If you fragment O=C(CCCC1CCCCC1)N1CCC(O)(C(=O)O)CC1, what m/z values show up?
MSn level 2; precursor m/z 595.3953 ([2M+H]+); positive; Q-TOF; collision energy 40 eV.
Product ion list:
+++ (30-100%) at m/z 298.202 [C16H28NO4+].
++ (5-30%) at m/z 146.082 [C6H12NO3+].
Ion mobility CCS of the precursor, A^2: 257.1
